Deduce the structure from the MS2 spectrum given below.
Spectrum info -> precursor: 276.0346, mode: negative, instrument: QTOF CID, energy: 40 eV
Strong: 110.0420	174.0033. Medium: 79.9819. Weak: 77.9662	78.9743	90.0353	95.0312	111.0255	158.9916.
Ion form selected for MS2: [M-H]-
Write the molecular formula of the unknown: C10H12FNO5S
Deduced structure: CC(O)(CNS(=O)(=O)c1ccc(F)cc1)C(=O)O
